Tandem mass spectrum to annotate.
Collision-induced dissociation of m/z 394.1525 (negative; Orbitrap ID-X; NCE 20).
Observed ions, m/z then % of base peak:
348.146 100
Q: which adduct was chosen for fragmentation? [M+HCOO]-. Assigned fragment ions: 348.146 C19H18N5O2-. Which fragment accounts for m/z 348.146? C19H18N5O2-. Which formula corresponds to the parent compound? C19H19N5O2. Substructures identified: amide; benzene ring. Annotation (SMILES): CC(C)C(=O)Nc1cccc(NC(=O)c2cccc(-c3ncn[nH]3)c2)c1.
